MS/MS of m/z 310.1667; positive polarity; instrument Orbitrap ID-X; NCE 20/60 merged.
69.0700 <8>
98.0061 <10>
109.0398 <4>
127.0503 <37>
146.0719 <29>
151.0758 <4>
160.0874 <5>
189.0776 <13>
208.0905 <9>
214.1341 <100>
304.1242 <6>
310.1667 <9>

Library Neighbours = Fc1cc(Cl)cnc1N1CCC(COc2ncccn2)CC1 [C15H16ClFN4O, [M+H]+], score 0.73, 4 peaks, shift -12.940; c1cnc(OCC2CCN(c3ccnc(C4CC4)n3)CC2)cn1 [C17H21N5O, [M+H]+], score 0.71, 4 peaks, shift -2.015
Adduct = [M+H]+
Candidate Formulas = C9H21ClFN9 (+0.6 ppm), C17H19N5O (+1.5 ppm), C9H20F5N5O (+2.0 ppm), C15H24N3O2P (-3.8 ppm), C16H24ClN3O (-4.4 ppm); 10 CHNOPSFCl formulas within 5 ppm
Formula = C17H19N5O
Smiles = Cc1ccc(C#N)c(N2CCC(COc3ncccn3)CC2)n1
